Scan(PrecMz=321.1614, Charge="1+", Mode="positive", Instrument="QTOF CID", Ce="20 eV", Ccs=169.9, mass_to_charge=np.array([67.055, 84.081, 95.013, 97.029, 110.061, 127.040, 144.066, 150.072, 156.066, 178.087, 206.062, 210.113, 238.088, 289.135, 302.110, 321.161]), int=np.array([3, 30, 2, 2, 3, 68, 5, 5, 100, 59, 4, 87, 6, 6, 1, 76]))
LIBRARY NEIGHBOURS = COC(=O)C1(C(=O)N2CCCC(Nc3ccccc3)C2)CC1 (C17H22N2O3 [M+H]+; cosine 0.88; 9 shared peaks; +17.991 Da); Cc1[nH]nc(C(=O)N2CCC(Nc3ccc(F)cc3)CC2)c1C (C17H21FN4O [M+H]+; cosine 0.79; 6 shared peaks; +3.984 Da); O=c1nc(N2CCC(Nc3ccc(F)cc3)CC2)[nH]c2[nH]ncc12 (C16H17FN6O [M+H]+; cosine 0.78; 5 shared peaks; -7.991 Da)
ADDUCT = [M+H]+
FORMULA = C17H21FN2O3
PRECURSOR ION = C17H22FN2O3+
FRAGMENTS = 289.135 C16H18FN2O2+; 210.113 C11H16NO3+; 156.066 C7H10NO3+; 150.072 C9H9FN+; 144.066 C6H10NO3+; 127.040 C6H7O3+; 84.081 C5H10N+
RDBE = 8
SMILES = COC(=O)C1(C(=O)N2CCC(Nc3ccccc3F)CC2)CC1
